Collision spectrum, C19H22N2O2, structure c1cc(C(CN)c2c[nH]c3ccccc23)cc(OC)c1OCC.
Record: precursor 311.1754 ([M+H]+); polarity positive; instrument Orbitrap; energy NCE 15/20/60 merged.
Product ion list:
```
91.054[5] C7H7+
106.065[7]
117.057[4] C8H7N+
121.064[11] C8H9O+
130.065[7] C9H8N+
134.060[14] C8H8NO+
137.060[4] C8H9O2+
151.075[5] C9H11O2+
159.092[7] C10H11N2+
194.118[100] C11H16NO2+
204.080[7] C15H10N+
206.096[11] C15H12N+
218.096[5] C16H12N+
222.091[5] C15H12NO+
234.091[11] C16H12NO+
248.107[4] C17H14NO+
250.086[5] C16H12NO2+
264.102[6] C17H14NO2+
282.149[5] C18H20NO2+
294.149[81] C19H20NO2+
```
